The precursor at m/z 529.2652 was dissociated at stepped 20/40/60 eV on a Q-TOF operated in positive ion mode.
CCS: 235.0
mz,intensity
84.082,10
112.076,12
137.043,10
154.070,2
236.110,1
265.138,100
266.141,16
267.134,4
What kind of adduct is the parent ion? [2M+H]+
Monoisotopic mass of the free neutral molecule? 264.1296
State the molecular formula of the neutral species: C14H20N2OS
Best-matching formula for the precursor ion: C28H41N4O2S2+
Which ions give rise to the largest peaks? 265.138 C14H21N2OS+; 137.043 C8H9S+; 112.076 C6H10NO+; 84.082 C5H10N+
Q: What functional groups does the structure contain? amide; secondary amine; thioether; benzene ring; piperidine
Structure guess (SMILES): O=C(NCCSc1ccccc1)C1CCCNC1
